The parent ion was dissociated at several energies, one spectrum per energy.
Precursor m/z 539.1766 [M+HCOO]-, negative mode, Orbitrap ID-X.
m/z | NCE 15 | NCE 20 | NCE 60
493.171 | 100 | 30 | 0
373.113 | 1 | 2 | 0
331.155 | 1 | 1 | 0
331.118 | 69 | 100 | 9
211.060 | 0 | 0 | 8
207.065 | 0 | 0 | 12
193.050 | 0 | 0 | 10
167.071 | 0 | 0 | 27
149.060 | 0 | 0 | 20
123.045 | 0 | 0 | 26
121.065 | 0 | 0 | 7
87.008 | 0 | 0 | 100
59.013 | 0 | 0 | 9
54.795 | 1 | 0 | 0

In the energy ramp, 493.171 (C24H29O11-) starts as the base peak and 87.008 (C3H3O3-) ends as it.
Interpreted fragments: 493.171 C24H29O11-, 331.118 C18H19O6-, 207.065 C11H11O4-, 167.071 C9H11O3-, 149.060 C9H9O2-, 123.045 C7H7O2-, 87.008 C3H3O3-
What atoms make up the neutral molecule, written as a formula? C24H30O11
Title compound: Syringopicroside
Structural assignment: CC1C(=O)CC2C(C(=O)OCCc3ccc(O)cc3)=COC(OC3OC(CO)C(O)C(O)C3O)C12
Detected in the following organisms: Syringa reticulata
